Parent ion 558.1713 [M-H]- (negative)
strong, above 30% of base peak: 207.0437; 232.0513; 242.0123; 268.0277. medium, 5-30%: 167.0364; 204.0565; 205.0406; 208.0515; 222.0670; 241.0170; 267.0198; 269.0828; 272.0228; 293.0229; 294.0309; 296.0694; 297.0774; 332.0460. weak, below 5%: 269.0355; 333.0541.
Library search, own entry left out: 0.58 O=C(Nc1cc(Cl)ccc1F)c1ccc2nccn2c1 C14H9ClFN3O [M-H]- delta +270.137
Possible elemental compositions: C30H27ClFN5O3 (-0.1 ppm), C39H26FNS (+2.8 ppm), C20H32F6NO8P (+2.9 ppm), C22H32Cl2FN9OS (-4.6 ppm); 274 CHNOPSFCl formulas within 5 ppm
What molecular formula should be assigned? C30H27ClFN5O3
What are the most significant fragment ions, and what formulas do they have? 333.0541 C18H10ClN4O-, 297.0774 C18H9N4O-, 232.0513 C14H6N3O-, 222.0670 C13H8N3O-, 208.0515 C12H6N3O-, 205.0406 C13H5N2O-, 204.0565 C13H6N3-
Which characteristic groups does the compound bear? secondary amine; aniline nitrogen; benzene ring; morpholine; pyrimidine; aryl fluoride; aryl chloride
Putative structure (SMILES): c1(OCc2cccc(F)c2)ccc(Nc2ncnc3ccc(C(C#CC)=NOCC4COCCN4)cc23)cc1Cl
What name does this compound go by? Epertinib
Which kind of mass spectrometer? Orbitrap ID-X
Which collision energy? NCE 60%
